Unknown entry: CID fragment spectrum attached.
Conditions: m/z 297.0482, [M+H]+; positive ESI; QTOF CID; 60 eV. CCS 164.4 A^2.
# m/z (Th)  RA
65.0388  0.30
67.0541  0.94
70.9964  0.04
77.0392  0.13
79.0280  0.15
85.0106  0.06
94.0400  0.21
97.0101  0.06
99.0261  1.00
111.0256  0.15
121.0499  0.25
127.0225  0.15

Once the [M+H]+ adduct is accounted for, M = 297.0482 - 1.0073 = 296.0409 Da.
With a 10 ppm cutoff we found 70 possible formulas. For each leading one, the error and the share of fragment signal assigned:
C9H6F2N8S +1.7 ppm, 100%
C11H12N4O2S2 +2.6 ppm, 100%
C10H8F4N2O4 -3.7 ppm, 100%
Same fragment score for C11H12N4O2S2 and C9H6F2N8S; reported formula C11H12N4O2S2 (error +2.6 ppm, RDBE 8).
Assigned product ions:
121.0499 C5H5N4+, loss of C6H8O2S2
111.0256 C6H7S+, loss of C5H6N4O2S
99.0261 C5H7S+, loss of C6H6N4O2S
97.0101 C5H5S+, loss of C6H8N4O2S
94.0400 C4H4N3+, loss of C7H9NO2S2
79.0280 C4H3N2+, loss of C7H10N2O2S2
Each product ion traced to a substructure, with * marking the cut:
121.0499 *Nc1c(C#N)cnn1C
111.0256 *c1cc(C)c(C)s1
94.0400 *Nc1c(*)cnn1C
79.0280 *c1cnn(C)c1*
We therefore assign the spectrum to Cc1cc(S(=O)(=O)Nc2c(C#N)cnn2C)sc1C, a compound of formula C11H12N4O2S2.
